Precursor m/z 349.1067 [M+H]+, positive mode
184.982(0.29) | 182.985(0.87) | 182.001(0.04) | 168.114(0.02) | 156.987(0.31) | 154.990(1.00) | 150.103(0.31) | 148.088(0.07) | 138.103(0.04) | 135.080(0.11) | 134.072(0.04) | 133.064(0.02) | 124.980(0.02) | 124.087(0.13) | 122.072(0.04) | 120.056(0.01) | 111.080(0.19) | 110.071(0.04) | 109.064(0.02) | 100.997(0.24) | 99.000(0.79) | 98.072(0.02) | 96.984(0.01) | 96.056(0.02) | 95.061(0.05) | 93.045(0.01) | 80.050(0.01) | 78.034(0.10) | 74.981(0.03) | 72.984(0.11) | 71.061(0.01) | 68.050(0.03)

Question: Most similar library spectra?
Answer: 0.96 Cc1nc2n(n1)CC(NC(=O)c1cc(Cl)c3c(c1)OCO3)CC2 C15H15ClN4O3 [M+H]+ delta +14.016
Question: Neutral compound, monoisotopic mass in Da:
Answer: 348.0989
Question: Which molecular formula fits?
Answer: C16H17ClN4O3
Question: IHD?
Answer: 10
Question: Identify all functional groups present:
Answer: amide; benzene ring; aryl chloride
Question: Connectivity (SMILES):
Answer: CCc1nnc2n1CC(NC(=O)c1cc(Cl)c3c(c1)OCO3)CC2
Question: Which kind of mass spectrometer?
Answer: Bruker timsTOF Pro 2
Question: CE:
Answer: 60 eV
Question: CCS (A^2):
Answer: 184.1
